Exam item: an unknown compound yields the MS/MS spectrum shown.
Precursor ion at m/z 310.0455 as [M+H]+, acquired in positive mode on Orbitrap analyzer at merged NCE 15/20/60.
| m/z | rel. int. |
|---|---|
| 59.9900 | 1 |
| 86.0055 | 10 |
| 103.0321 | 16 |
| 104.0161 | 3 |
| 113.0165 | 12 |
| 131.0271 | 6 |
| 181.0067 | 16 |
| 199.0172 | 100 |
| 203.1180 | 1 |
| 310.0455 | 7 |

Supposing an [M+H]+ ion, M works out to 310.0455 - 1.0073 = 309.0382 Da.
Mass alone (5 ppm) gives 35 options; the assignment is C13H9F2N3O2S, error -0.4 ppm, RDBE 10.
Sub-formulas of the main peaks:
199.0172 C10H2FN3O+, loss of C3H8FOS
181.0067 C7H5N2O2S+, loss of C6H5F2N
113.0165 C4H5N2S+, loss of C9H5F2NO2
For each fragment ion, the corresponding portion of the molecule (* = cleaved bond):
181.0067 *C(=O)c1cnc2n(c1=O)CCS2
Match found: C13H9F2N3O2S / O=C(Nc1c(F)cccc1F)c1cnc2n(c1=O)CCS2
